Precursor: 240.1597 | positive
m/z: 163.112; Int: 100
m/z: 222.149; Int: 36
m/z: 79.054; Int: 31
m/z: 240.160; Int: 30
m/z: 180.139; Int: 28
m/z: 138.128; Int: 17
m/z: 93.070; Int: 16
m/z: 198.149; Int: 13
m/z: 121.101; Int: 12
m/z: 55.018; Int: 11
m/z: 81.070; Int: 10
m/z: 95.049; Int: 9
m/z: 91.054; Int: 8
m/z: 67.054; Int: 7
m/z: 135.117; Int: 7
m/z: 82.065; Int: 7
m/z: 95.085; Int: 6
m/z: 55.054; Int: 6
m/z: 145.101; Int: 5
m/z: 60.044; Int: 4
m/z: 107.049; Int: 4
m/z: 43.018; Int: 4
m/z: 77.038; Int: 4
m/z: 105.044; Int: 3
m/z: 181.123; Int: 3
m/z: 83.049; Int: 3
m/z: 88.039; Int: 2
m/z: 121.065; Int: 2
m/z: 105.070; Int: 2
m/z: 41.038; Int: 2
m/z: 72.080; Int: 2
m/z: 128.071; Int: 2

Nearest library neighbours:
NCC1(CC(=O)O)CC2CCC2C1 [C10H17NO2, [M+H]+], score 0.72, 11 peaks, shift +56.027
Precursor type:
[M+H]+
Which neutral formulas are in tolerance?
C13H21NO3 (+1.2 ppm), C6H21N7OS (-1.7 ppm), C10H22FNO4 (-3.6 ppm); 5 CHNOPSFCl formulas within 5 ppm
From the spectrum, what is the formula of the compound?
C13H21NO3
Annotation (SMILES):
CCCC=CC=CCC(CC(=O)O)NC(C)=O
Identity:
(5E,7E)-3-acetamidoundeca-5,7-dienoic acid
Instrument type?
Orbitrap ID-X
CE:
merged NCE 15/20/60
